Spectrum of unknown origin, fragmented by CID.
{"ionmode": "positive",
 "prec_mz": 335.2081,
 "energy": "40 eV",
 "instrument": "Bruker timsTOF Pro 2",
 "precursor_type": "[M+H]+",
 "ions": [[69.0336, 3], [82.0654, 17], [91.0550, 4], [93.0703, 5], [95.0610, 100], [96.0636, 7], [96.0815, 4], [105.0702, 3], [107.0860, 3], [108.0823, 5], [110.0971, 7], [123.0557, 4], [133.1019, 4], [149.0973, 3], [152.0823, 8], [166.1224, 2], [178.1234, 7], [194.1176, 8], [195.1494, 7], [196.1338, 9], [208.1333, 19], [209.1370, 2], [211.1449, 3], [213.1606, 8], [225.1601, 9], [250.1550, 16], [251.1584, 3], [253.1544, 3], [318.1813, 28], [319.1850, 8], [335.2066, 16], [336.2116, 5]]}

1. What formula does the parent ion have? C17H27N4O3+
2. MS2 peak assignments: 318.1813 C17H24N3O3+, 208.1333 C12H18NO2+, 95.0610 C5H7N2+
3. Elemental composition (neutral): C17H26N4O3
4. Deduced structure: Cc1ccnn1CC(=O)N1CCC(CC2OCCC2C(N)=O)CC1
